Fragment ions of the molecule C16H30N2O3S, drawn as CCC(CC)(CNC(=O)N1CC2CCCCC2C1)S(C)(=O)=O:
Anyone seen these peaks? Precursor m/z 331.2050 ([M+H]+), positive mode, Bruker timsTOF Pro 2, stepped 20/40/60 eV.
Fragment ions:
ABUNDANT (over 30%) at m/z 109.101, 152.108, 251.213, 331.206.
LESS ABUNDANT (5 to 30%) at m/z 95.086, 126.128.
LOW ABUNDANCE (up to 5%) at m/z 81.070, 83.086, 107.086, 124.112.
Collision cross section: 179.3
